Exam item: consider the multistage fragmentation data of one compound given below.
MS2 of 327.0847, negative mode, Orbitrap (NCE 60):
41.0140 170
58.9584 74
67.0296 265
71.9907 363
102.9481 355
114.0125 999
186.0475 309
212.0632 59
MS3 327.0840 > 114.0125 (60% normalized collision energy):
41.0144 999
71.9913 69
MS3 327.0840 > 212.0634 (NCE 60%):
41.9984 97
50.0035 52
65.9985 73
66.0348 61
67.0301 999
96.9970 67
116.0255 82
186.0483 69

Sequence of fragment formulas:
C12H13F2N6OS- -(C9H9F2N3O)-> C3H4N3S-
{"adduct": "[M-H]-", "formula": "C12H14F2N6OS", "smiles": "Cc1nsc(N2CCN(c3nc(C(F)F)cc(=O)[nH]3)CC2)n1", "name": "6-(difluoromethyl)-2-[4-(3-methyl-1,2,4-thiadiazol-5-yl)piperazin-1-yl]-3,4-dihydropyrimidin-4-one"}
